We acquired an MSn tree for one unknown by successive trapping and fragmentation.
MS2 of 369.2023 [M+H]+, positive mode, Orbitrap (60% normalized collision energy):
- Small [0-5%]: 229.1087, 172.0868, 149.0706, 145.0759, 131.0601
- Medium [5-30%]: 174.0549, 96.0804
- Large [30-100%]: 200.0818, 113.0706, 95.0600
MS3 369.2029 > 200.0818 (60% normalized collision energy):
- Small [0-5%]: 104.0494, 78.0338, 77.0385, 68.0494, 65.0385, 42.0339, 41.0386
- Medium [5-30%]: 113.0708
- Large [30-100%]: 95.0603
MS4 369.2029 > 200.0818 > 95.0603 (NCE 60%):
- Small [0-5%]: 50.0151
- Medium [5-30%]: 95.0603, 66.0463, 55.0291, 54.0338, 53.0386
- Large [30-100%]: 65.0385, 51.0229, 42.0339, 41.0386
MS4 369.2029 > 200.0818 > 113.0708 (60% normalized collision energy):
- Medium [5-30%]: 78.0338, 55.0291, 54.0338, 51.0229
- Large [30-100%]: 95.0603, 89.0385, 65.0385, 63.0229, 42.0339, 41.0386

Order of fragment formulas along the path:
C19H25N6O2+ -(C8H15N3O)-> C11H10N3O+ -(C6H3NO)-> C5H7N2+
C19H25N6O2+ -(C8H15N3O)-> C11H10N3O+ -(C6HN)-> C5H9N2O+
- Give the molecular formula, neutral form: C19H24N6O2
- Proposed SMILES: Cc1cc(C)n(-c2ccc(C(=O)N3CCC(N4CCNC4=O)CC3)cn2)n1
